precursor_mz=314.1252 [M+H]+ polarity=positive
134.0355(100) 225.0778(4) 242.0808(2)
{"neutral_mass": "313.1175", "formula": "C15H15N5O3", "fragments": "225.0778 C12H9N4O+, 134.0355 C6H4N3O+", "name": "1-(cyanomethyl)-N-{4-[(methylcarbamoyl)methoxy]phenyl}-1H-pyrazole-3-carboxamide", "smiles": "CNC(=O)COc1ccc(NC(=O)c2ccn(CC#N)n2)cc1", "instrument": "Bruker timsTOF Pro 2", "collision_energy": "40 eV", "ccs": "182.7"}
